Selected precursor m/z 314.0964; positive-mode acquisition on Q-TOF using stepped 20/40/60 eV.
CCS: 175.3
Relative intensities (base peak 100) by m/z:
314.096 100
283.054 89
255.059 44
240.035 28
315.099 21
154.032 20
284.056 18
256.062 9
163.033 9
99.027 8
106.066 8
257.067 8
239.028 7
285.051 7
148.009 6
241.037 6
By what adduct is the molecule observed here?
[M+H]+
Elemental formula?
C16H15N3O2S
Top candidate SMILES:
CCc1cc2c(Oc3cccc(C(=O)NC)c3)ncnc2s1
State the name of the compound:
3-({6-ethylthieno[2,3-d]pyrimidin-4-yl}oxy)-N-methylbenzamide
